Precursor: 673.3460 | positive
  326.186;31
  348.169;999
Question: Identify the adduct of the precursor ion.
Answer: [2M+Na]+
Question: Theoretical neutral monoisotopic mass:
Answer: 325.1790
Question: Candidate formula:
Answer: C19H23N3O2
Question: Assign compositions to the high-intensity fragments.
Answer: 348.169 C19H23N3NaO2+
Question: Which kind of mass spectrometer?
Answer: Bruker timsTOF Pro 2
Question: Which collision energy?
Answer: 20 eV
Question: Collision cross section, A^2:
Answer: 256.4
